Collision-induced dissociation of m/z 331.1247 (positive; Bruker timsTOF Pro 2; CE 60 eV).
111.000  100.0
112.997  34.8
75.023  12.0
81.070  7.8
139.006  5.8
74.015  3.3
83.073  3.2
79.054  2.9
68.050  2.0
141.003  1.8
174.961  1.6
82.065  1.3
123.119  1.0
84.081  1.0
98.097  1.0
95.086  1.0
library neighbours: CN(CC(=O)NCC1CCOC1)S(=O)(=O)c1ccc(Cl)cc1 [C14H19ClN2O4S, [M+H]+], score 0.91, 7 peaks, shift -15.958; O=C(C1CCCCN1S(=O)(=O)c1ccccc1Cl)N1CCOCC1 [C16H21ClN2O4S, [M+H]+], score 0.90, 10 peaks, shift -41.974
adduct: [M+H]+
candidate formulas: C10H20F2N4O4S (+0.3 ppm), C15H23ClN2O2S (+1.7 ppm), C24H14N2 (+5.2 ppm), C18H19FN2OS (-8.4 ppm), C10H21ClF2N6S (-9.3 ppm); 66 CHNOPSFCl formulas within 10 ppm
formula: C15H23ClN2O2S
fragments: 111.000 C6H4Cl+, 83.073 C5H9N+, 81.070 C6H9+, 75.023 C6H3+, 74.015 C6H2+
smiles: CC1(C)CC(NS(=O)(=O)c2ccc(Cl)cc2)CC(C)(C)N1
name: 4-chloro-N-(2,2,6,6-tetramethylpiperidin-4-yl)benzene-1-sulfonamide
